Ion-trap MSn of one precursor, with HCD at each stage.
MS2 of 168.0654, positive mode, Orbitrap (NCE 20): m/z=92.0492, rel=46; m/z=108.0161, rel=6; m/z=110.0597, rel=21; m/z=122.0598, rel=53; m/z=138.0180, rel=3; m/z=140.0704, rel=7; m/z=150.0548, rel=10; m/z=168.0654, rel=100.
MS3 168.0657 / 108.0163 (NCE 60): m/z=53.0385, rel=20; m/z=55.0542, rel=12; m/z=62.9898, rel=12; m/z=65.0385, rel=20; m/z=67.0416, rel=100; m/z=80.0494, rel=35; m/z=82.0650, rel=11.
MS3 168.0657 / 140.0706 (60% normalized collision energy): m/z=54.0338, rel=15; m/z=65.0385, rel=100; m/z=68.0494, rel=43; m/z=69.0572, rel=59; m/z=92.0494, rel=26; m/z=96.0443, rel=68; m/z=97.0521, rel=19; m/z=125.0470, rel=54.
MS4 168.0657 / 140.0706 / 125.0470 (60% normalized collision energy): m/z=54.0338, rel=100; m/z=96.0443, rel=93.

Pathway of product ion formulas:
C8H10NO3+, minus CO gives C7H10NO2+, minus CH3 gives C6H7NO2+
ADDUCT	[M+H]+
FORMULA	C8H9NO3
SMILES	COc1cc(C)cnc1C(=O)O
